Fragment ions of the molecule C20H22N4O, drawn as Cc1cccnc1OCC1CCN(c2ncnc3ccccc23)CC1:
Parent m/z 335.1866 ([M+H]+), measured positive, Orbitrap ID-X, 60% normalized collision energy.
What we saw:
69.0698:88[C5H9+] 79.0541:73[C6H7+] 81.0698:112[C6H9+] 110.0600:100[C6H8NO+] 129.0447:185[C8H5N2+] 146.0712:107[C8H8N3+] 158.0712:999[C9H8N3+] 170.0713:53[C10H8N3+] 172.0869:280[C10H10N3+] 184.0870:50[C11H10N3+] 198.1026:136[C12H12N3+] 226.1341:449[C14H16N3+]
